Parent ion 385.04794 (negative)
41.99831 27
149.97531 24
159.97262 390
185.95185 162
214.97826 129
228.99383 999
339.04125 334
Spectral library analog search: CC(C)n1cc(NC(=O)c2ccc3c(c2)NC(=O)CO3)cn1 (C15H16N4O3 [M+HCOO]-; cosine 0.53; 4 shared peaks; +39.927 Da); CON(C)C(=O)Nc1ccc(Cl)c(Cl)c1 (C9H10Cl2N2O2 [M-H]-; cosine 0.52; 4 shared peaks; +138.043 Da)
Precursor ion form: [M+HCOO]-
What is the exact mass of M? 340.0494
Chemical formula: C14H14Cl2N4O2
Structurally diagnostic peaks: 41.99831 = cyanate
Present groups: amide, tertiary amine, benzene ring, aryl chloride
Annotation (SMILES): Cc1noc(C2CN(CC(=O)Nc3ccc(Cl)c(Cl)c3)C2)n1
Instrument: Orbitrap ID-X, MSn scans merged into one pseudo-MS2
Collision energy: stepped or merged NCE 20/30/40/60
